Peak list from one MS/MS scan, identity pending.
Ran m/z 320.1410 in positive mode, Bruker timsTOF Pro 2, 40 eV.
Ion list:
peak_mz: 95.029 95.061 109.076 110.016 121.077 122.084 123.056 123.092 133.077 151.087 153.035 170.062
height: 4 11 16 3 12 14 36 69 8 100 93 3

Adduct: [M+H]+
Formula: C16H18FN3O3
Smiles: C1OCCC1(NC(=O)c1cc(F)ccc1OC)c1nc(C)c[nH]1
